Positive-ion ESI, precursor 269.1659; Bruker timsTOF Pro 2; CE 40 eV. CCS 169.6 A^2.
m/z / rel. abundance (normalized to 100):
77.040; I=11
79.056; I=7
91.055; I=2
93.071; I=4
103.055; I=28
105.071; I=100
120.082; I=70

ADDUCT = [M+H]+
FORMULA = C17H20N2O
FRAGMENTS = 120.082 C8H10N+, 105.071 C8H9+, 103.055 C8H7+, 93.071 C7H9+, 79.056 C6H7+, 77.040 C6H5+
DIAGNOSTIC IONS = 120.082 = phenylalanine immonium, 91.055 = benzyl/tropylium, 77.040 = phenyl
RDBE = 9
SMILES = Cc1ccc(CNC(=O)C(N)Cc2ccccc2)cc1
